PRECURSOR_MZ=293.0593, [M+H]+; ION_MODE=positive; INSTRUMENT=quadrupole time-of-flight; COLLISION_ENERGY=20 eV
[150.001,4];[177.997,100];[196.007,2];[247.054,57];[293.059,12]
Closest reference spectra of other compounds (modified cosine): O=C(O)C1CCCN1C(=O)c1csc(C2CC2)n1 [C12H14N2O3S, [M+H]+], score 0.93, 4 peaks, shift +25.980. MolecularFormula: C13H12N2O4S. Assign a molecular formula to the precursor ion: C13H13N2O4S+. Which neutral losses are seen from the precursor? CH2O2 (formic acid (or H2O + CO)) to 247.054. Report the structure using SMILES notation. O=C(O)C1CCCN1C(=O)c1ncoc1-c1cccs1.
